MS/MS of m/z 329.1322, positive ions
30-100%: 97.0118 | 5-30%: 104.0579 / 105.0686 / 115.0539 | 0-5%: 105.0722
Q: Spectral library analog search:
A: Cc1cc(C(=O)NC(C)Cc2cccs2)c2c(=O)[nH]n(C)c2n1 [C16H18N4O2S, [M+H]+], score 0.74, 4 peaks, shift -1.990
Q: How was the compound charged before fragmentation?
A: [M+H]+
Q: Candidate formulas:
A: C18H20N2O2S (+1.1 ppm), C12H26Cl2N4S (-1.8 ppm), C19H21O3P (+6.4 ppm), C16H19F3N2S (+8.6 ppm), C14H16N8S (+9.3 ppm); 60 CHNOPSFCl formulas within 10 ppm
Q: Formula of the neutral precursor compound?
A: C18H20N2O2S
Q: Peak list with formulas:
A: 115.0539 C9H7+; 105.0686 C8H9+; 97.0118 C5H5S+
Q: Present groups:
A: amide; lactam; benzene ring; thiophene
Q: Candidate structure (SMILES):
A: O=C1CCC(C(=O)N(CCc2ccccc2)Cc2cccs2)N1
Q: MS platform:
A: Bruker timsTOF Pro 2
Q: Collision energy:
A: 60 eV
Q: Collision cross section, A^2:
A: 174.3
